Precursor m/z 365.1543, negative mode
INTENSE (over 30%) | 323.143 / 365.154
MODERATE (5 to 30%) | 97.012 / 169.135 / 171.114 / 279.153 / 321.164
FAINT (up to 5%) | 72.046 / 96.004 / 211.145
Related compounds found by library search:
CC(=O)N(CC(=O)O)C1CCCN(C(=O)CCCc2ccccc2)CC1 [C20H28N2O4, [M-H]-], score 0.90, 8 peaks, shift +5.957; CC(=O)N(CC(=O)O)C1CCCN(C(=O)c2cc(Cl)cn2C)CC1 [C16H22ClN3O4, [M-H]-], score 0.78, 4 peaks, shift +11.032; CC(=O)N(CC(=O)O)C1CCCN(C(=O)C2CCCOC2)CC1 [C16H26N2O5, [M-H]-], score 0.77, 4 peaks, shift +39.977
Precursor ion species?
[M-H]-
What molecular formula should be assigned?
C18H26N2O4S
Can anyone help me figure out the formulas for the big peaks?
323.143 C16H23N2O3S-; 279.153 C15H23N2OS-; 171.114 C8H15N2O2-; 169.135 C9H17N2O-; 97.012 C5H5S-
Which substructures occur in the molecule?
carboxylic acid; amide; thiophene
Suggested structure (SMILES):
CC(=O)N(CC(=O)O)C1CCCN(C(=O)CCCc2cccs2)CC1
Instrument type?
Bruker timsTOF Pro 2
Energy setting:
stepped 20/40/60 eV
Collision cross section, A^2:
196.6
